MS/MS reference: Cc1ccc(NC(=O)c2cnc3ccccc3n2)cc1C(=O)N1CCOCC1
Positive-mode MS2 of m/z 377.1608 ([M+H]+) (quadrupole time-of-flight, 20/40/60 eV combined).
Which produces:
102.0342: 0.19 = C7H4N+, 129.0452: 0.85 = C8H5N2+, 132.0446: 0.03 = C8H6NO+, 160.0395: 0.04 = C9H6NO2+, 207.0908: 0.02, 234.0988: 0.03, 235.0868: 0.57, 262.0982: 0.04 = C16H12N3O+, 290.0931: 1.00 = C17H12N3O2+, 359.1501: 0.06 = C21H19N4O2+, 377.1617: 0.45 = C21H21N4O3+
CCS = 197.3
